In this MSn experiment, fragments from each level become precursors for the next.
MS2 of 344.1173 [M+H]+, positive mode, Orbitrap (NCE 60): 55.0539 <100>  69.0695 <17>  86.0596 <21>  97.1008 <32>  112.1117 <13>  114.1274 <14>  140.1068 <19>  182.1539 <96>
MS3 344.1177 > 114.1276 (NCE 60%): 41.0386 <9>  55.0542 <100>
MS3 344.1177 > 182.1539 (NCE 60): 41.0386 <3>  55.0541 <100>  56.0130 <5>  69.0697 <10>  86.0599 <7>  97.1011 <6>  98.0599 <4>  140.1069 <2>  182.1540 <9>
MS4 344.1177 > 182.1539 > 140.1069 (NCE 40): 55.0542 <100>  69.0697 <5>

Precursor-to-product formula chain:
C17H24Cl2NO2+ -(C10H8Cl2O2)-> C7H16N+
C17H24Cl2NO2+ -(C6H4Cl2O)-> C11H20NO+ -(C3H6)-> C8H14NO+
What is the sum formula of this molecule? C17H23Cl2NO2
Structure, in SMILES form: CC1CC(C)CN(C(=O)CCCOc2ccc(Cl)cc2Cl)C1
